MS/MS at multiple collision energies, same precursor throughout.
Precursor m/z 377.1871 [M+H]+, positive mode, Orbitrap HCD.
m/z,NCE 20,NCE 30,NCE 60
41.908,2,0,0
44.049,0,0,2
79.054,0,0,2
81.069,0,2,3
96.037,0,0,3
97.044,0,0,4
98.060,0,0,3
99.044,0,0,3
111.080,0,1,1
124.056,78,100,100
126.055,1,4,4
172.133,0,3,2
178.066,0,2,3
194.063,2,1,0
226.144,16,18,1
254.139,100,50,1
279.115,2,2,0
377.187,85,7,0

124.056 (C7H7FN+) becomes the base peak at high energy, while 254.139 (C13H20NO4+) holds that role at low energy.
formula	C20H25FN2O4
smiles	O=C(C1CC(=O)N(c2ccc(F)cc2)C1)N1CCOCC2(CCOCC2)C1
